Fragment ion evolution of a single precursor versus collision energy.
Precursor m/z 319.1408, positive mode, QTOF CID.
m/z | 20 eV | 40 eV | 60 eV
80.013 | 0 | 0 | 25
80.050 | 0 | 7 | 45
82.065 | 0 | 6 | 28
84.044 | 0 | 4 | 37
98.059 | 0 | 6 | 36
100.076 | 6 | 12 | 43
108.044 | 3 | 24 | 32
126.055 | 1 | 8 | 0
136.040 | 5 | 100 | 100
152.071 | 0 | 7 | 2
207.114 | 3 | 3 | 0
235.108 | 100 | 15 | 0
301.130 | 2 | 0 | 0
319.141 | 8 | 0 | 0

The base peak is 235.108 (C12H15N2O3+) when the collision energy is low and 136.040 (C7H6NO2+) when it is high.
Q: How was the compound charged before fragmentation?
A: [M+H]+
Q: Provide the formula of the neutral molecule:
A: C15H18N4O4
Q: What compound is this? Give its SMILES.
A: Cc1noc(C2C(C)OCCN2C(=O)c2cc(C3CC3)no2)n1
Q: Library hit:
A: (2R,3S)-4-(3-cyclopropyl-1,2-oxazole-5-carbonyl)-2-methyl-3-(3-methyl-1,2,4-oxadiazol-5-yl)morpholine
